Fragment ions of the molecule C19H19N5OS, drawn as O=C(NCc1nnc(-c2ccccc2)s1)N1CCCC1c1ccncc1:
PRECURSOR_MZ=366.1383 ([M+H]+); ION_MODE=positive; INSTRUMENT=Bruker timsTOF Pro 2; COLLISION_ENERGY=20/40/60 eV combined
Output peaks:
strong (>30%): 121.0110 130.0654 [C9H8N+] 132.0808 [C9H10N+] 149.1078 [C9H13N2+] 175.0327 [C9H7N2S+] 218.0388 [C10H8N3OS+] 366.1393 [C19H20N5OS+]
medium (5-30%): 70.0654 [C4H8N+] 80.0497 [C5H6N+] 103.0545 [C8H7+] 117.0577 [C8H7N+] 119.0729 [C8H9N+] 147.0921 [C9H11N2+] 175.0871 [C10H11N2O+]
weak (<5%): 93.0572 [C6H7N+] 115.0543 [C9H7+] 163.0329 [C8H7N2S+] 177.0291 220.0354
